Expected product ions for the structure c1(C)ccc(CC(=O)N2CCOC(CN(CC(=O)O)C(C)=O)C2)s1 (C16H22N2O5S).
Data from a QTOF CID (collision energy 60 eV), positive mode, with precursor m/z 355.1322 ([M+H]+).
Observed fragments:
mass_to_charge <- c(67.0427, 78.0468, 86.0615, 88.0775, 111.0267, 114.0542, 130.0233)
abundance <- c(7, 4, 5, 5, 100, 14, 5)
assignment <- c("C4H5N+", NA, "C4H8NO+", "C4H10NO+", "C6H7S+", "C5H8NO2+", NA)
Ion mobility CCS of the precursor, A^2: 178.5
